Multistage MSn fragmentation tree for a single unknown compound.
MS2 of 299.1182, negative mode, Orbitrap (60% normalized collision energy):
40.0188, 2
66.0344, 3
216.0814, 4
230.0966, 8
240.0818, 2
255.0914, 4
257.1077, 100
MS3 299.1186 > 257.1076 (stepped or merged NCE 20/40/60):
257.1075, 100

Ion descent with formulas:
C20H15N2O- -(C2H2O)-> C18H13N2-
Question: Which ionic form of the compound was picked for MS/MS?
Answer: [M-H]-
Question: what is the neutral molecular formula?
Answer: C20H16N2O
Question: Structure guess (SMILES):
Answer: CC(=O)Nc1ccccc1-c1cccc2c1[nH]c1ccccc12
Question: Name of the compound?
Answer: GeA-69
